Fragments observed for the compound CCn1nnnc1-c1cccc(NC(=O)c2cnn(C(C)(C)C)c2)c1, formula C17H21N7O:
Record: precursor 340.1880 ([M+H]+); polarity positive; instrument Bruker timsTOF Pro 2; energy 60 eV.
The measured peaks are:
mzs = [90.0341,92.0497,93.0574,95.0243,102.0342,114.0341,117.0458,119.0609,134.0715,141.0452,144.0562,153.0455,168.0566,169.0402,185.0831,213.0770];
intensities = [4,6,18,90,9,5,12,23,17,13,13,12,15,100,5,7];
